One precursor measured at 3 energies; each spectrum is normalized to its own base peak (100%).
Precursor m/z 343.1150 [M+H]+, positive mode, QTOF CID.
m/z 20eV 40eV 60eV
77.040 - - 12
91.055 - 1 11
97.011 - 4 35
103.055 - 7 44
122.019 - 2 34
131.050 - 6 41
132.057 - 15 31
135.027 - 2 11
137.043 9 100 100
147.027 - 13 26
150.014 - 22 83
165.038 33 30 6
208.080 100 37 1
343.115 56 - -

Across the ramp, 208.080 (C11H14NOS+) is the base peak at the low end and 137.043 (C8H9S+) at the high end.
So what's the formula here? C15H22N2O3S2. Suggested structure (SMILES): Cc1ccc(C2CC2C(=O)NCCN2CCS(=O)(=O)CC2)s1. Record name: N-[2-(1,1-dioxo-1lambda6-thiomorpholin-4-yl)ethyl]-2-(5-methylthiophen-2-yl)cyclopropane-1-carboxamide.
